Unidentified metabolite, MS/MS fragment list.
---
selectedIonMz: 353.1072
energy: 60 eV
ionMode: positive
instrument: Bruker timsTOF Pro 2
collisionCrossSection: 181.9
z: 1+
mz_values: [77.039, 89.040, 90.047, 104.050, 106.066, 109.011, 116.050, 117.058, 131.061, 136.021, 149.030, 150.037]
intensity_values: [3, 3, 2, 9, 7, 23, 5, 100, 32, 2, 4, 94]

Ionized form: [M+H]+. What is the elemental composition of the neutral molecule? C18H16N4O2S. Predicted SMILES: O=C(CN1C(=O)CSc2ccccc21)NCc1nc2ccccc2[nH]1. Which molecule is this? N-[(1H-1,3-benzodiazol-2-yl)methyl]-2-(3-oxo-3,4-dihydro-2H-1,4-benzothiazin-4-yl)acetamide.
